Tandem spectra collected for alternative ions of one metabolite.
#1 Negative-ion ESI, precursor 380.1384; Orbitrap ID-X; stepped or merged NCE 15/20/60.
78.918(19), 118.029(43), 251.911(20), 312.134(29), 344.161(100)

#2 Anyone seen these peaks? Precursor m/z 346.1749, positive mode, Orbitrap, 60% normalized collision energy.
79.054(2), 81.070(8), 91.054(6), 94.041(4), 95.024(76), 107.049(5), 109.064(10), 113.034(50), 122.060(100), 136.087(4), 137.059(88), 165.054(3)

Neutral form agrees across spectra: 345.1690 from 380.1384 as [M+Cl]-; 345.1676 from 346.1749 as [M+H]+.
1. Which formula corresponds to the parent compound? C18H23N3O4
2. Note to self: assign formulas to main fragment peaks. from the [M+H]+ precursor, 137.059 C8H9O2+; 122.060 C7H8NO+; 109.064 C7H9O+; 95.024 C4H3N2O+; 81.070 C6H9+
3. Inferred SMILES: CCC(CC)n1nccc1C(=O)NC(C(=O)OC)c1cccc(O)c1
